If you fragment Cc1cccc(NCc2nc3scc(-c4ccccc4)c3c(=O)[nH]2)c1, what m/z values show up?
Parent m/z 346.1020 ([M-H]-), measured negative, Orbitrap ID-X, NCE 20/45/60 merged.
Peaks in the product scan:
# SMALL [0-5%]
272.027 81.975 107.061
# MEDIUM [5-30%]
227.029 133.011 200.017 240.036 184.022 198.022 134.061
# LARGE [30-100%]
41.998 346.102
